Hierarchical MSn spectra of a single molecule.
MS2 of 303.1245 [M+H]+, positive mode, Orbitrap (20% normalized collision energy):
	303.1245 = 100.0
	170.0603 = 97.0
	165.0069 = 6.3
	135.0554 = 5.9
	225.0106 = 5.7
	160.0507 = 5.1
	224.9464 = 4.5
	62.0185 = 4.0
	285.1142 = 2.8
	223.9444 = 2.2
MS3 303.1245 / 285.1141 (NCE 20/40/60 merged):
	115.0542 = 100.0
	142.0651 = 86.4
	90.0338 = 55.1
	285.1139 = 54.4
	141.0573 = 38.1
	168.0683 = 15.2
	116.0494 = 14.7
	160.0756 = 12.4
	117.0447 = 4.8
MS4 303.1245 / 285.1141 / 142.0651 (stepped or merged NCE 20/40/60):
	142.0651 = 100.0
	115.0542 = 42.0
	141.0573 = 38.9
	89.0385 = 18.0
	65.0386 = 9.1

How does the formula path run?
C18H15N4O+, minus H2O gives C18H13N4+, minus C8H5N3 gives C10H8N+
Formula	C18H14N4O
Smiles	O=C(Nc1nc2ccccc2[nH]1)c1cccc(-n2cccc2)c1
Name	MKI-1
